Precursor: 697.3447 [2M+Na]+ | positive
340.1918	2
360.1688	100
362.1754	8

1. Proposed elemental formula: C20H23N3O2
2. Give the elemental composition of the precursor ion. C40H46N6NaO4+
3. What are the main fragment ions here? 360.1688 C20H23N3NaO2+
4. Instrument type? Bruker timsTOF Pro 2
5. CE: 20 eV
6. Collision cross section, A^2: 254.5
